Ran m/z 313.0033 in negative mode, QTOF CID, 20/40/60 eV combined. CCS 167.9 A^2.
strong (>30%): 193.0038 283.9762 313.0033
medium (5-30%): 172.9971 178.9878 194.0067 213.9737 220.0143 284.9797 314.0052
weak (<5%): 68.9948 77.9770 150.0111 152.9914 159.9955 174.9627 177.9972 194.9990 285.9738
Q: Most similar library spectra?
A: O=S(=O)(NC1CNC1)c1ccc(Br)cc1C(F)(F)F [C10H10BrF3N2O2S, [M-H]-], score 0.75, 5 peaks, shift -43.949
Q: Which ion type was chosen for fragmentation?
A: [M-H]-
Q: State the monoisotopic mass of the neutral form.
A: 314.0104
Q: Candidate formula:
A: C10H10ClF3N2O2S
Q: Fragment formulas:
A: 283.9762 C9H6ClF3NO2S-; 213.9737 C8H5ClNO2S-; 178.9878 C7H3ClF3-
Q: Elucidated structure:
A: O=S(=O)(NC1CNC1)c1ccc(Cl)cc1C(F)(F)F
Q: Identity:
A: N-(azetidin-3-yl)-4-chloro-2-(trifluoromethyl)benzene-1-sulfonamide
